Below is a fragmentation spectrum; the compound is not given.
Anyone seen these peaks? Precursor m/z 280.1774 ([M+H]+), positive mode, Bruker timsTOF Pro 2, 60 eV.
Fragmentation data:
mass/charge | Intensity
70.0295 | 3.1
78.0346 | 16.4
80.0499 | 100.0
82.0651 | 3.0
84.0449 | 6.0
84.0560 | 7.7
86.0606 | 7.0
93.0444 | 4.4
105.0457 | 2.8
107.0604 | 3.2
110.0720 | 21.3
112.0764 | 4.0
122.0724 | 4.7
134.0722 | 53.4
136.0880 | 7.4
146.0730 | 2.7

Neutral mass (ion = [M+H]+): 280.1774 - 1.0073 = 279.1701 Da.
Mass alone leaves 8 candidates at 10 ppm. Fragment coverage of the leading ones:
C10H22FN5O3 -1.9 ppm, 56%
C13H21N5O2 +2.1 ppm, 100%
C11H26N3O3P -3.8 ppm, 41%
C8H22ClN9 +5.2 ppm, 17%
C10H25N5O2S -9.9 ppm, 12%
In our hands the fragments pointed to C13H21N5O2: +2.1 ppm, RDBE 6.
Proposed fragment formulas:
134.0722 C7H8N3+, loss of C6H14N2O2
110.0720 C5H8N3+, loss of C8H14N2O2
84.0560 C3H6N3+, loss of C10H16N2O2
80.0499 C5H6N+, loss of C8H16N4O2
78.0346 C5H4N+, loss of C8H18N4O2
Annotation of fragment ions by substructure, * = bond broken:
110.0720 *CC(*)c1nc(C)n[nH]1
84.0560 *c1nc(C)n[nH]1
The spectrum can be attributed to N-cyclopropyl-2-[(2S,4R)-4-methoxy-2-(3-methyl-1H-1,2,4-triazol-5-yl)pyrrolidin-1-yl]acetamide, C13H21N5O2, C(C(=O)NC1CC1)N1CC(OC)CC1c1nc(C)n[nH]1.
